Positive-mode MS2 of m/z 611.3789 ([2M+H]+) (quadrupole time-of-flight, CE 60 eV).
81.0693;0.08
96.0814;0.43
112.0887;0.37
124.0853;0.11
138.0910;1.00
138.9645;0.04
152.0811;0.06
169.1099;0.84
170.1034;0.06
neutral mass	305.1852
formula	C15H23N5O2
smiles	CCC(NCC(=O)Nc1c(C)n[nH]c1C)c1c(C)noc1C
name	2-{[1-(3,5-dimethyl-1,2-oxazol-4-yl)propyl]amino}-N-(3,5-dimethyl-1H-pyrazol-4-yl)acetamide
